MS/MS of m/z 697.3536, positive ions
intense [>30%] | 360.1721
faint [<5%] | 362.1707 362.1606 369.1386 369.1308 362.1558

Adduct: [2M+Na]+
Formula: C17H27N3O2S
Instrument: Bruker timsTOF Pro 2
Collision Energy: 20 eV
Ccs: 263.7
